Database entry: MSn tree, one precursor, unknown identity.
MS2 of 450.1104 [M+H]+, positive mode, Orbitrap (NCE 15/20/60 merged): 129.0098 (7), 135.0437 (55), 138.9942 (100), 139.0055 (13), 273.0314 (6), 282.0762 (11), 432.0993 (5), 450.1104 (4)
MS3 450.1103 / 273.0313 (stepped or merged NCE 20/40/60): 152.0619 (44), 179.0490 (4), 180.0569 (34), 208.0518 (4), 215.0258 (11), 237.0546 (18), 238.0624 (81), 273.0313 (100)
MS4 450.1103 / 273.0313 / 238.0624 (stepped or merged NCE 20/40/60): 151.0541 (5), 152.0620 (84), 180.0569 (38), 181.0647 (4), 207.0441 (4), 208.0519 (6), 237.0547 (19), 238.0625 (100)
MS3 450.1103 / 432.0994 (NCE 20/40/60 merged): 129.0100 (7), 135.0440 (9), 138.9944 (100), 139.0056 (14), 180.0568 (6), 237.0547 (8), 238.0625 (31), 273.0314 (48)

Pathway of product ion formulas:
C25H21ClNO5+, minus H2O gives C25H19ClNO4+
Formula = C25H20ClNO5
Smiles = CC(C(=O)c1ccc(Cl)cc1)C1(O)C(=O)N(Cc2ccc3c(c2)OCO3)c2ccccc21
